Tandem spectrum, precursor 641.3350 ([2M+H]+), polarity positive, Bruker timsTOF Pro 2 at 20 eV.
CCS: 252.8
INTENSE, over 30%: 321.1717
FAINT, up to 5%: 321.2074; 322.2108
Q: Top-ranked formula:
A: C19H20N4O
Q: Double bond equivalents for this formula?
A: 12
